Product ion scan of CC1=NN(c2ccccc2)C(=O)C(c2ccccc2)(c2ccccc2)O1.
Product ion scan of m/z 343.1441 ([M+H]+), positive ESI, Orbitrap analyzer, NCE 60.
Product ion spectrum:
92.0492 68
105.0332 55
107.0601 41
165.0698 100
195.0916 35
206.0601 42
256.1122 41
267.1046 43
